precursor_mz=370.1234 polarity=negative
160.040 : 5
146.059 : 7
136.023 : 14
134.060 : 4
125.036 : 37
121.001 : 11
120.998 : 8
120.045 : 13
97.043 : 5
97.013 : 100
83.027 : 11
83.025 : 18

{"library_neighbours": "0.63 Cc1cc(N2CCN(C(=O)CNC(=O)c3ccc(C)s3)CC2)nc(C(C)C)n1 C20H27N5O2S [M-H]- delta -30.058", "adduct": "[M-H]-", "neutral_mass": "371.1304", "candidate_formulas": "C19H21N3O3S (+0.8 ppm), C15H20F2N5O2P (-4.3 ppm), C12H26N3O6PS (+7.2 ppm); 93 CHNOPSFCl formulas within 10 ppm", "formula": "C19H21N3O3S", "smiles": "c1(C)ccc(C(=O)NCC(=O)N2CCN(C(=O)c3ccccc3)CC2)s1", "instrument": "Bruker timsTOF Pro 2", "collision_energy": "60 eV", "ccs": "189.3"}
